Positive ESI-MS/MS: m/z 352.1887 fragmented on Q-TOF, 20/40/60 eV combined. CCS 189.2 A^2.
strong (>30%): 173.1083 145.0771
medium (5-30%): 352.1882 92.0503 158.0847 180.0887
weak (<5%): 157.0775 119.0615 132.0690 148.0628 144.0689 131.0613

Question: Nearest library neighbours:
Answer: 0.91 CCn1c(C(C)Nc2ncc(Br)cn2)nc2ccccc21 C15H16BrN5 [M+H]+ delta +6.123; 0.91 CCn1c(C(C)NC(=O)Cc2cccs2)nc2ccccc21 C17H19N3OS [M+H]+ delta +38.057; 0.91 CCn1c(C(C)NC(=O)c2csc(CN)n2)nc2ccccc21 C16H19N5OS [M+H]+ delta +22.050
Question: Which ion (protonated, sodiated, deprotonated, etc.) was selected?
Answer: [M+H]+
Question: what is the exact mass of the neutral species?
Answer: 351.1808
Question: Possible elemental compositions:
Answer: C20H24F3NO (+1.2 ppm), C18H21N7O (+1.9 ppm), C10H22F5N7O (+2.3 ppm), C13H21F4N7 (+5.6 ppm), C12H25F4N3O4 (+9.4 ppm); 40 CHNOPSFCl formulas within 10 ppm
Question: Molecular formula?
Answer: C18H21N7O
Question: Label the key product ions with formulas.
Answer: 180.0887 C7H10N5O+, 173.1083 C11H13N2+, 158.0847 C10H10N2+, 145.0771 C9H9N2+
Question: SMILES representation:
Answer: CCn1c(C(C)Nc2cc(COC)nc3ncnn23)nc2ccccc21
